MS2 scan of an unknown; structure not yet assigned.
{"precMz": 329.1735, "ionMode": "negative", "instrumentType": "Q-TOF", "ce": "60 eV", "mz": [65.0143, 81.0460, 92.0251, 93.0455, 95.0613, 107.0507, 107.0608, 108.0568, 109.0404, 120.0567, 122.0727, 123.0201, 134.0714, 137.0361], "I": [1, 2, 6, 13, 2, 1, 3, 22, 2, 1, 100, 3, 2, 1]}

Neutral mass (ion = [M-H]-): 329.1735 + 1.0073 = 330.1808 Da.
Accurate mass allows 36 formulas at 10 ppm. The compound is C16H22N6O2 (+1.1 ppm, 9 rings plus double bonds).
Going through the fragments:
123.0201 C5H3N2O2-, loss of C11H18N4
122.0727 C6H8N3-, loss of C10H13N3O2
108.0568 C5H6N3-, loss of C11H15N3O2
93.0455 C5H5N2-, loss of C11H16N4O2
92.0251 C4H2N3-, loss of C12H19N3O2
Proposed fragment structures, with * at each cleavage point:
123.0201 *C(=O)Nc1c(*)noc1C
108.0568 *N(*)c1ccnc(C)n1
93.0455 *c1ccnc(C)n1
Identified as CCc1noc(C)c1NC(=O)N1CCN(c2ccnc(C)n2)CC1 (molecular formula C16H22N6O2).
